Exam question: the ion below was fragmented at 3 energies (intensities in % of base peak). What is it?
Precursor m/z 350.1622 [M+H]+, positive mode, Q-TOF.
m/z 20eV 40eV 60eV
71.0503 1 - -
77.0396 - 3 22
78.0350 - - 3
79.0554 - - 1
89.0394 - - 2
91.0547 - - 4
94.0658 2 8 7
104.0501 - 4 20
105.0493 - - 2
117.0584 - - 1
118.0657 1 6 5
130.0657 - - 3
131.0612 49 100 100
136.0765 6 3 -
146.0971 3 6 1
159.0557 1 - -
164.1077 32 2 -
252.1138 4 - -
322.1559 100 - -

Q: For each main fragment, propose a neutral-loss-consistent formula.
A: 164.1077 C10H14NO+, 104.0501 C7H6N+, 77.0396 C6H5+
Q: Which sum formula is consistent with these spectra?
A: C19H19N5O2
Q: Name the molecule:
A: N-(oxolan-3-yl)-N-phenyl-2-[4-(1H-1,2,3,4-tetrazol-1-yl)phenyl]acetamide
Q: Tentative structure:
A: O=C(Cc1ccc(-n2cnnn2)cc1)N(c1ccccc1)C1CCOC1
